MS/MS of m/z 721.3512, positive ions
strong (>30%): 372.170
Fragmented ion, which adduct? [2M+Na]+. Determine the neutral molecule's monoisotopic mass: 349.1790. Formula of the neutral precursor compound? C21H23N3O2. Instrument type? Bruker timsTOF Pro 2. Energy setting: 20/40/60 eV combined. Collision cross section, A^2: 278.2.
